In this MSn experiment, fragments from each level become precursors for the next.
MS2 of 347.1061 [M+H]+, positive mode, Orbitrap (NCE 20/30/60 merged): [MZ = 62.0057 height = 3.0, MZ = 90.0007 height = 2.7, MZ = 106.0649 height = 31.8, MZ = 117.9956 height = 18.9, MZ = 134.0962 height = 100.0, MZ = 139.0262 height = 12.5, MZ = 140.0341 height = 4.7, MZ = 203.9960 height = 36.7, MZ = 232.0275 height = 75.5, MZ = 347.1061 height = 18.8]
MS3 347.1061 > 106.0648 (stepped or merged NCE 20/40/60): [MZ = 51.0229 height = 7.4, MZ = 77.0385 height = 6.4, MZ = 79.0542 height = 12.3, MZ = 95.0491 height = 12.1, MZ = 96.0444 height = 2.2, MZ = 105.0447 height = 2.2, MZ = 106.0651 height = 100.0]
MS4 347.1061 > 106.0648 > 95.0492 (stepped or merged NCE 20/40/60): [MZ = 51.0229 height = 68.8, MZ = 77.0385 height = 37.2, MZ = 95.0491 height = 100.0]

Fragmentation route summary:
C17H19N2O4S+ -(C10H11NO4S)-> C7H8N+
Formula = C17H18N2O4S
Smiles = CCS(=O)(=O)c1c[nH]c(=O)c(C(=O)N2CCCc3ccccc32)c1
